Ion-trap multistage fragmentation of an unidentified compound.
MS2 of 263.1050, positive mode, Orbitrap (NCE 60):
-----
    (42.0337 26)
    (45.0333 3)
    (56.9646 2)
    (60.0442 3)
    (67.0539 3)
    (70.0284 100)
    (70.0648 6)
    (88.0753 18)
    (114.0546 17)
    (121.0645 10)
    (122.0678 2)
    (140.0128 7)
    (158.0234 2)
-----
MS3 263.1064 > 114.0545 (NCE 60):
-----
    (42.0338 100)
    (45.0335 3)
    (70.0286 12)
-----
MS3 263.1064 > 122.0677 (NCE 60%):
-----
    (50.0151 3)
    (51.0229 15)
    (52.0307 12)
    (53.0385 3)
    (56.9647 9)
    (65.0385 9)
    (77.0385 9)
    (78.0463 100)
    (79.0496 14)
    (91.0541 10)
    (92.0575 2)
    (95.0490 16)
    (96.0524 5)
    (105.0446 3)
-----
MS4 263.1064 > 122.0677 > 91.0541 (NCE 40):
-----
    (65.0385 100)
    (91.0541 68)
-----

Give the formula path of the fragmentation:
C10H19N2O4S+ -(C5H11NO2S)-> C5H8NO2+
Precursor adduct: [M+H]+
Give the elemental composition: C10H18N2O4S
Report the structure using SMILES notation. O=S1(=O)CCCC(NC(=O)N2CCOCC2)C1
